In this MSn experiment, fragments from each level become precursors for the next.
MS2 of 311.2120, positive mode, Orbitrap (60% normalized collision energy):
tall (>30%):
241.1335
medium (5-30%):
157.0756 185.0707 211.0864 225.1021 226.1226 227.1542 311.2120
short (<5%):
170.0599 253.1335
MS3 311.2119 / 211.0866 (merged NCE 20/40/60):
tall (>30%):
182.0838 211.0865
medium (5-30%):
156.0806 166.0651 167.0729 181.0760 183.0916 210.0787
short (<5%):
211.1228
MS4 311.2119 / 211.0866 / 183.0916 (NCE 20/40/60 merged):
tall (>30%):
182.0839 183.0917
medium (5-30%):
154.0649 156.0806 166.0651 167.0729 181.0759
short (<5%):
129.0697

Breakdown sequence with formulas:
C20H27N2O+, minus C7H16 gives C13H11N2O+, minus CO gives C12H11N2+
What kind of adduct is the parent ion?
[M+H]+
Which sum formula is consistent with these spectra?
C20H26N2O
SMILES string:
CCCCCNc1c2c(nc3ccccc13)CC(C)(C)CC2=O
